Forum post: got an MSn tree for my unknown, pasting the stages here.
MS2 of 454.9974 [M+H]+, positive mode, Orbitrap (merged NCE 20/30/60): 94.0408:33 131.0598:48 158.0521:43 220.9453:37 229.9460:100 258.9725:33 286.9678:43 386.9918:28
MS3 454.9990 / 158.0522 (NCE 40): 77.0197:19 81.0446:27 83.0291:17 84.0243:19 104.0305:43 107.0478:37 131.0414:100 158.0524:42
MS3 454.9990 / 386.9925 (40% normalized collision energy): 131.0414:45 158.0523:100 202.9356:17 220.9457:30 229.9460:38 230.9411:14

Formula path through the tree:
C14H12F4IN4O+, minus C8H6F2INO gives C6H6F2N3+
Question: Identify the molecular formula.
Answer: C14H11F4IN4O
Question: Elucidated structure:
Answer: O=C(Cn1nc(C(F)F)cc1C(F)F)NN=Cc1cccc(I)c1
